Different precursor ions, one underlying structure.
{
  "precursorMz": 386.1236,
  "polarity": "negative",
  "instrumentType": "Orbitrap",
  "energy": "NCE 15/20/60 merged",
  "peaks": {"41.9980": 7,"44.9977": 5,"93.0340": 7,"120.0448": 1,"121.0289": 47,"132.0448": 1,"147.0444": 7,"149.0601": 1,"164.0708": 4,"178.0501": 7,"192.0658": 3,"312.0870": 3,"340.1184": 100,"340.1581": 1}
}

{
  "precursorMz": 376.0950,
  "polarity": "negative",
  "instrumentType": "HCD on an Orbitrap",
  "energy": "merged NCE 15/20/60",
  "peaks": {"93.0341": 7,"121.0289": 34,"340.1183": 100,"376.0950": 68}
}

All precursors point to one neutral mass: 341.1254 from 386.1236 as [M+HCOO]-, 341.1256 from 376.0950 as [M+Cl]-.
Formula	C19H19NO5
Fragments	from the [M+HCOO]- precursor, 340.1184 C19H18NO5-; 147.0444 C9H7O2-; 121.0289 C7H5O2-; 93.0340 C6H5O-; 41.9980 CNO-
Smiles	COC(=O)c1ccc(C(=O)NCC2(O)CCOc3ccccc32)cc1
